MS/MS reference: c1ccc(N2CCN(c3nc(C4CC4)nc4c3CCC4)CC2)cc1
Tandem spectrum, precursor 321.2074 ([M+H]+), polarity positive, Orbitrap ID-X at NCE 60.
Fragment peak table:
Abundant (30-100%): [161.1072 [C10H13N2+] / 202.1338 [C12H16N3+] / 321.2074 [C20H25N4+]]
Less abundant (5-30%): [91.0541 [C7H7+] / 104.0493 [C7H6N+] / 108.0806 [C7H10N+] / 118.0650 [C8H8N+] / 120.0806 [C8H10N+] / 121.0647 / 132.0806 [C9H10N+] / 135.0915 [C8H11N2+] / 144.0807 [C10H10N+] / 159.0915 [C10H11N2+] / 173.0947 [C10H11N3+] / 175.1230 / 185.1073 [C12H13N2+] / 186.1152 [C12H14N2+] / 188.1182 [C11H14N3+] / 228.1496 [C14H18N3+] / 254.1653]
